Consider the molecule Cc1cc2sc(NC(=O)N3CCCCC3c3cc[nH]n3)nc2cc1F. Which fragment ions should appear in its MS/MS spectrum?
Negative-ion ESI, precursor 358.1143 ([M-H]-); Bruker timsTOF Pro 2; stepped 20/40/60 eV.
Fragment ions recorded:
low	67.0302 [C3H3N2-]; 148.0881 [C8H10N3-]
mid	154.0134 [C7H5FNS-]; 290.0773 [C14H13FN3OS-]
high	150.1042 [C8H12N3-]; 181.0247 [C8H6FN2S-]; 358.1143 [C17H17FN5OS-]
Ion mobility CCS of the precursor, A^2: 187.9
